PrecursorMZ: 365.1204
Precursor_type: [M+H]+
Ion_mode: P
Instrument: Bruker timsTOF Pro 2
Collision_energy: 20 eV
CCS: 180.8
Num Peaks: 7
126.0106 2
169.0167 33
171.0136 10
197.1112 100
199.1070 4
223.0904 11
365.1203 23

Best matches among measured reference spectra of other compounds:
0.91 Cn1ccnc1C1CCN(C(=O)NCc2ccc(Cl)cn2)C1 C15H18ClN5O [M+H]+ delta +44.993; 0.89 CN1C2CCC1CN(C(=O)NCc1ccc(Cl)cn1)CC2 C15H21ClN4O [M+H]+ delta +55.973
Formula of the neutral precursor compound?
C17H21ClN4OS
The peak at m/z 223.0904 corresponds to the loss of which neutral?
C6H7ClN2
Functional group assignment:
urea; pyridine; piperidine; thiazole; aryl chloride
Which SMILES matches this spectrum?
n1cc(Cl)ccc1CNC(=O)N1CCCC(c2nc(CC)cs2)C1
